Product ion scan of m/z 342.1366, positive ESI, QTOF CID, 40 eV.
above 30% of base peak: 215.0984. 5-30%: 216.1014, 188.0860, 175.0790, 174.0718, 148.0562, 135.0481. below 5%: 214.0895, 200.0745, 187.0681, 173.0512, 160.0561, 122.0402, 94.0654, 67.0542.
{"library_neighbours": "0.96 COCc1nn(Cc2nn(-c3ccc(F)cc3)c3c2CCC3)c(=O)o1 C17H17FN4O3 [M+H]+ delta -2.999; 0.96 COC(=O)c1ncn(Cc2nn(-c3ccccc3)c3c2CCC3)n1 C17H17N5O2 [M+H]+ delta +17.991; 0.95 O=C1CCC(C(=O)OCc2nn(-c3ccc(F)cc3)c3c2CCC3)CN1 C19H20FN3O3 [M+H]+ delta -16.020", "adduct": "[M+H]+", "neutral_mass": "341.1288", "candidate_formulas": "C10H21F5N3O2P (+0.5 ppm), C17H16FN5O2 (+1.5 ppm), C11H20F5NO5 (+9.3 ppm), C9H17F2N7O5 (+10.0 ppm); 55 CHNOPSFCl formulas within 10 ppm", "formula": "C17H16FN5O2", "rdbe": "12", "groups": "ester, methoxy, benzene ring, pyrazole, aryl fluoride", "smiles": "COC(=O)c1ncn(Cc2nn(-c3ccc(F)cc3)c3c2CCC3)n1"}
